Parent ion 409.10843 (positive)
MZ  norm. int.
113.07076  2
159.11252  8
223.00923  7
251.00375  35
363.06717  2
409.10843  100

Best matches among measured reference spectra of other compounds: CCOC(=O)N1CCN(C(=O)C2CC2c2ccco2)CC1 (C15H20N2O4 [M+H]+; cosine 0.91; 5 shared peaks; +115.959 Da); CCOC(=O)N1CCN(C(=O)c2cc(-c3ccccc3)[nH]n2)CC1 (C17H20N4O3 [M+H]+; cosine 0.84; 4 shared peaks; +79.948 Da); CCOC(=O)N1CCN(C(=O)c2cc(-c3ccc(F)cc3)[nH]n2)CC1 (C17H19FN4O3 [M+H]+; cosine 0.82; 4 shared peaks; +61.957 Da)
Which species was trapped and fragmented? [M+H]+
Which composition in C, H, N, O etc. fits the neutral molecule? C18H21ClN4O3S
Calculated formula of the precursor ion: C18H22ClN4O3S+
Going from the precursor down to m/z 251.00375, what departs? C7H14N2O2
Substructures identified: amide; aniline nitrogen; carbamate; benzene ring; piperazine; thiazole; aryl chloride
In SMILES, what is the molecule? O=C(Cc1csc(Nc2cccc(Cl)c2)n1)N1CCN(C(=O)OCC)CC1
Which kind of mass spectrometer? Orbitrap ID-X
Energy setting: NCE 20
